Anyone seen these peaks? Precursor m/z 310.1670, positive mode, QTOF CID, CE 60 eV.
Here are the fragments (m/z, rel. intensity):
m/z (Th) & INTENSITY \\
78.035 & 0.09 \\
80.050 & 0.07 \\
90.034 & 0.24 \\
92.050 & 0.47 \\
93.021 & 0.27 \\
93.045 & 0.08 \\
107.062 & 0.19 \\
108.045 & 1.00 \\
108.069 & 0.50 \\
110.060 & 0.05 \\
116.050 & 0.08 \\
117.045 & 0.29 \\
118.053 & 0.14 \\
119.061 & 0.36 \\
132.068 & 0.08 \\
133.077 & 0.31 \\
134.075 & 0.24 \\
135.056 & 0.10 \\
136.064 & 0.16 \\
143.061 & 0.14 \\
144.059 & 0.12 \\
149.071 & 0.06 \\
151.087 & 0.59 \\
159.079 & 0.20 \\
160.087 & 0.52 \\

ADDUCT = [M+H]+
NEUTRAL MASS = 309.1590
PRECURSOR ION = C17H20N5O+
FRAGMENTS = 160.087 C9H10N3+; 151.087 C8H11N2O+; 108.045 C6H6NO+
FORMULA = C17H19N5O
RDBE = 11
GROUPS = methoxy; aniline nitrogen; nitrile; pyridine; piperazine
SMILES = COc1ccnc(N2CCN(c3nc(C)ccc3C#N)CC2)c1
